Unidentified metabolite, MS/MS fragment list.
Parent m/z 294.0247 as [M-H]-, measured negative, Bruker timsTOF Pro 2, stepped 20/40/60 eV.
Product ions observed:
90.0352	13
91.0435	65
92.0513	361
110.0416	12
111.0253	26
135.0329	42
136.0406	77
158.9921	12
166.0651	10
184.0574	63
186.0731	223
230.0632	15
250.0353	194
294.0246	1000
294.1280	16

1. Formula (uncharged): C13H10FNO4S
2. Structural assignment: O=C(O)c1ccc(NS(=O)(=O)c2cccc(F)c2)cc1
3. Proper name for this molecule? 4-(3-fluorobenzenesulfonamido)benzoic acid
